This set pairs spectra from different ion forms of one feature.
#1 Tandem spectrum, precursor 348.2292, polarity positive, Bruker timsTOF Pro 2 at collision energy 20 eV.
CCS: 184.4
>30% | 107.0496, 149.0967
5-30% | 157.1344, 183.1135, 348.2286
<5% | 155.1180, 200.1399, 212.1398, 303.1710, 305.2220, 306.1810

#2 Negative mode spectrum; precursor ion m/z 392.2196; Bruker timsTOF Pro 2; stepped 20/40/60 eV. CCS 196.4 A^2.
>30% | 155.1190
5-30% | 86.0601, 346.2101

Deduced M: 347.2219 from 348.2292 as [M+H]+, 347.2214 from 392.2196 as [M+HCOO]-.
1. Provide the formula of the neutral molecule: C19H29N3O3
2. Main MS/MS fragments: from the [M+H]+ precursor, 183.1135 C9H15N2O2+; 157.1344 C8H17N2O+; 149.0967 C10H13O+; 107.0496 C7H7O+
3. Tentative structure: CC(C)Oc1ccccc1CNC(=O)N1CCCC(C(=O)NCC)C1
